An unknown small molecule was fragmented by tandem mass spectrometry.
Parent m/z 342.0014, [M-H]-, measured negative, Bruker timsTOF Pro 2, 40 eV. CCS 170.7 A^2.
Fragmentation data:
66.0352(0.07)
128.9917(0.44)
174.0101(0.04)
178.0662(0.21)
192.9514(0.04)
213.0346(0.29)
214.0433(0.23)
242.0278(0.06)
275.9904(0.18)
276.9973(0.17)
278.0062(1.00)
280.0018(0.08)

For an [M-H]- ion, the uncharged species has mass 342.0014 + 1.0073 = 343.0087 Da.
formula_candidates=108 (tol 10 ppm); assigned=C14H11ClFNO4S; error=+1.6 ppm; rdbe=9
Assign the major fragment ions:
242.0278 C13H8NO2S-, loss of CH2ClFO2
128.9917 C6H3ClF-, loss of C8H7NO4S
Cleaved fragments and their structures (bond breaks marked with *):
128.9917 *c1cc(Cl)ccc1F
Name: 2-[3-(5-chloro-2-fluorobenzenesulfonamido)phenyl]acetic acid; Formula: C14H11ClFNO4S; SMILES: O=C(O)Cc1cccc(NS(=O)(=O)c2cc(Cl)ccc2F)c1
